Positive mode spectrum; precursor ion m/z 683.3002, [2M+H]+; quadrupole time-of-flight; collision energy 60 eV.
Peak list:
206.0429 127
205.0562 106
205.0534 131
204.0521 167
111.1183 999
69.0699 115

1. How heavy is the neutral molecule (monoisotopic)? 341.1461
2. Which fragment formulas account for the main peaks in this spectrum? 111.1183 C8H15+, 69.0699 C5H9+
3. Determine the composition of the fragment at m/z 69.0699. C5H9+
4. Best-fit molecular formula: C17H24FNO3S
5. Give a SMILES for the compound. CC1(C)CCC(C(=O)NCCS(=O)(=O)c2ccc(F)cc2)CC1
